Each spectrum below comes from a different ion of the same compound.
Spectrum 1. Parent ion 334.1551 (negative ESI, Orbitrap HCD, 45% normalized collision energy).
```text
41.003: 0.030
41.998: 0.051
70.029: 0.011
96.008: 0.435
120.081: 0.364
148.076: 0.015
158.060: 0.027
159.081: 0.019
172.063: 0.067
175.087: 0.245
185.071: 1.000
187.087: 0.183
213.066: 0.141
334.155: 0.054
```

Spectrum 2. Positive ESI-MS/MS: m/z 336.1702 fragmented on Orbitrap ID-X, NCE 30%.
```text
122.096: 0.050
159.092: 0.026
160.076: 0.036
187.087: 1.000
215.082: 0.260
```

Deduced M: 335.1624 from 334.1551 as [M-H]-; 335.1629 from 336.1702 as [M+H]+.
Deduce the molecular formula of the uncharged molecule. C20H21N3O2. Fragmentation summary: from the [M+H]+ precursor, 215.082 C12H11N2O2+, 187.087 C11H11N2O+, 160.076 C10H10NO+, 122.096 C8H12N+. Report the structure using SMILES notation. c1cc(NC(=O)Cn2[nH]c(-c3ccc(C)cc3)cc2=O)cc(C)c1C. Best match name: N-(3,4-DIMETHYLPHENYL)-2-[3-(4-METHYLPHENYL)-5-OXO-2,5-DIHYDRO-1H-PYRAZOL-1-YL]ACETAMIDE.
